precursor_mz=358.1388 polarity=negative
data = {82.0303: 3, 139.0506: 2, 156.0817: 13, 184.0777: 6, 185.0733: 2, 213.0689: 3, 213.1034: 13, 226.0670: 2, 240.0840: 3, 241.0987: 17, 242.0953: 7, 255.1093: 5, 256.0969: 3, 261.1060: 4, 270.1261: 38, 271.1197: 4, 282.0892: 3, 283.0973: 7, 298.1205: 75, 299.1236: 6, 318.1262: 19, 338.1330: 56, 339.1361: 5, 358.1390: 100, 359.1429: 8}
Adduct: [M-H]-. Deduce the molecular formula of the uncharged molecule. C16H20F3N3O3. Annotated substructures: amide, pyrimidine, trifluoromethyl. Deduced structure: c1(=O)c(NC(=O)C2C3CCC(CC3)C2C(F)(F)F)cn(C)c(=O)n1C. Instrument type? Bruker timsTOF Pro 2. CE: stepped 20/40/60 eV. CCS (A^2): 182.8.
